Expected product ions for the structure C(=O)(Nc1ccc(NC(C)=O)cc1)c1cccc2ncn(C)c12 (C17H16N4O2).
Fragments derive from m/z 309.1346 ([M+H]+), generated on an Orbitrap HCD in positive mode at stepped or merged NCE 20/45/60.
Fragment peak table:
strong (>30%): 131.0601 [C8H7N2+] 133.0759 [C8H9N2+] 159.0551 [C9H7N2O+] 309.1350 [C17H17N4O2+]
medium (5-30%): 92.0492 [C6H6N+] 107.0602 [C6H7N2+] 132.0680 [C8H8N2+] 149.0708 [C8H9N2O+]
weak (<5%): 65.0383 104.0492 [C7H6N+] 163.0500 [C8H7N2O2+] 177.0658 [C9H9N2O2+] 267.1242 [C15H15N4O+]
